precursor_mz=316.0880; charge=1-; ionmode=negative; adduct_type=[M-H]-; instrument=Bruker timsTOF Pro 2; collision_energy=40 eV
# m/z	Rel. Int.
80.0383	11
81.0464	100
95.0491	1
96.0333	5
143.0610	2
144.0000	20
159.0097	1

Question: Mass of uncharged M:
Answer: 317.0946
Question: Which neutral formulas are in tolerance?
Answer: C14H15N5O2S (+2.0 ppm), C13H19NO6S (+6.2 ppm), C11H21F2NO3S2 (+6.9 ppm), C9H13F2N9S (-9.4 ppm); 56 CHNOPSFCl formulas within 10 ppm
Question: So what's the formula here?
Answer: C14H15N5O2S
Question: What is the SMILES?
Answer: Cc1[nH]ncc1S(=O)(=O)NCc1cccc(-n2cccn2)c1
